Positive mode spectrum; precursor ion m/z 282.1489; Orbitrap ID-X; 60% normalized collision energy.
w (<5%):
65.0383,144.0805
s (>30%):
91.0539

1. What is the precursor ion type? [M+H]+
2. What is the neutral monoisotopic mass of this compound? 281.1416
3. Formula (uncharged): C18H19NO2
4. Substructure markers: 91.0539 = benzyl/tropylium
5. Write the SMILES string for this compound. O=C(O)C1CN(Cc2ccccc2)CC1c1ccccc1
